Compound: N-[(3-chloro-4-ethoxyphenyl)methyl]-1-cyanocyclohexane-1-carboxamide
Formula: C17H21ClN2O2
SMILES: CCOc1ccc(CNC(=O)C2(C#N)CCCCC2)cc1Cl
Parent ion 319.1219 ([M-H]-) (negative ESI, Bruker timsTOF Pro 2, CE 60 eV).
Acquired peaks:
MAJOR [over 30%]: 106.0666 | MODERATE [5 to 30%]: 108.0822, 151.9909 | MINOR [up to 5%]: 102.0354
CCS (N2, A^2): 183.9
